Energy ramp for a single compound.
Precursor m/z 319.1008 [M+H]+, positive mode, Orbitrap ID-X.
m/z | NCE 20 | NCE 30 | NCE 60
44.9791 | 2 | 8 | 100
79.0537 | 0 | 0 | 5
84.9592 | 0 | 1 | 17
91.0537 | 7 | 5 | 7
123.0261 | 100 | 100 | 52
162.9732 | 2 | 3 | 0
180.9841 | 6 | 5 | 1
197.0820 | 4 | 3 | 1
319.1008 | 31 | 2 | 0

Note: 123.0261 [C7H7S+] is the top peak at low CE, replaced by 44.9791 [CHS+] once the energy is high.
1. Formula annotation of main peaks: 123.0261 C7H7S+, 44.9791 CHS+
2. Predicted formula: C18H14N4S
3. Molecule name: 6-(benzylthio)-3-phenyl-[1,2,4]triazolo[4,3-b]pyridazine
4. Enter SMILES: c1cccc(CSc2ccc3nnc(-c4ccccc4)n3n2)c1
